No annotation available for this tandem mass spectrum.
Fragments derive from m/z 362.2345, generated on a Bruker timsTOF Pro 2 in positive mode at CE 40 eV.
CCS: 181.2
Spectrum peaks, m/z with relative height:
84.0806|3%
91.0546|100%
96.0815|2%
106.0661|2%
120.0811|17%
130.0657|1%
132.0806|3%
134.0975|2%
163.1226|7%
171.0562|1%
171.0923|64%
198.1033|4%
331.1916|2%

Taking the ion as [M+H]+, the neutral mass is 362.2345 - 1.0073 = 361.2272 Da.
For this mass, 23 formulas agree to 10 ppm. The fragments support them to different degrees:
C19H28FN5O -1.6 ppm, 99%
C22H27N5 +1.6 ppm, 99%
C21H32ClN3 -3.5 ppm, 96%
C19H31N5S -7.7 ppm, 98%
Tied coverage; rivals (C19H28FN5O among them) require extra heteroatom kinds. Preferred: C22H27N5, +1.6 ppm, RDBE 12.
Diagnostic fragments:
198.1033 C12H12N3+, loss of C10H16N2
171.0923 C11H11N2+, loss of C11H17N3
163.1226 C10H15N2+, loss of C12H13N3
120.0811 C8H10N+, loss of C14H18N4
91.0546 C7H7+, loss of C15H21N5; benzyl/tropylium
The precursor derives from [(1-benzyl-1H-pyrazol-4-yl)methyl]({[(2R,3S)-1-methyl-2-(pyridin-3-yl)pyrrolidin-3-yl]methyl})amine (C22H27N5), SMILES CN1CCC(CNCc2cnn(Cc3ccccc3)c2)C1c1cccnc1.
